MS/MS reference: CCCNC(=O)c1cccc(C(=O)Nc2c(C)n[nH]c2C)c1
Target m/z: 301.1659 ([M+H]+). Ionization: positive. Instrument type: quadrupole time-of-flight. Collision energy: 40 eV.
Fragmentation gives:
over 30%:
120.045 123.056 130.066 133.029 144.081 156.068 162.092 169.076 190.087 242.093
5 to 30%:
92.050 95.060 104.026 122.071 155.061 171.092
CCS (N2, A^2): 189.2
